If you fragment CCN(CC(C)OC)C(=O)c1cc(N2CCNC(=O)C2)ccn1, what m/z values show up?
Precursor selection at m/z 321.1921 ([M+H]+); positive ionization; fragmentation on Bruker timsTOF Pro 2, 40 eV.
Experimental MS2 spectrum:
176.083	100
289.166	15
261.135	8
148.088	6
194.093	6
203.094	3
CCS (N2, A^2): 179.6
